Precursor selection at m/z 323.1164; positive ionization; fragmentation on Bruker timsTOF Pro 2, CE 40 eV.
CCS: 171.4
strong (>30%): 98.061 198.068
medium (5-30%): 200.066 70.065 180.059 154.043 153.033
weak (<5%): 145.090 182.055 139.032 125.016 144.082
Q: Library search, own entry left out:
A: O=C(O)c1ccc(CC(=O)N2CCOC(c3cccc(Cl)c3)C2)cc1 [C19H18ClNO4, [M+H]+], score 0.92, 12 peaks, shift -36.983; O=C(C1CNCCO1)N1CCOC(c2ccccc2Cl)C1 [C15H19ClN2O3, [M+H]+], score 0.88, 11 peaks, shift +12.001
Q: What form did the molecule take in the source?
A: [M+H]+
Q: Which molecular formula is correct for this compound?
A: C16H19ClN2O3
Q: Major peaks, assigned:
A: 198.068 C10H13ClNO+; 180.059 C10H11ClN+; 154.043 C8H9ClN+; 145.090 C10H11N+; 139.032 C8H8Cl+; 125.016 C7H6Cl+; 98.061 C5H8NO+; 70.065 C4H8N+
Q: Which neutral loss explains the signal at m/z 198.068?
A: C6H7NO2
Q: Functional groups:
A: amide; lactam; benzene ring; morpholine; aryl chloride
Q: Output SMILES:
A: O=C1CCCC(C(=O)N2CCOC(c3cccc(Cl)c3)C2)N1
Q: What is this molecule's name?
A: (6R)-6-[2-(3-chlorophenyl)morpholine-4-carbonyl]piperidin-2-one
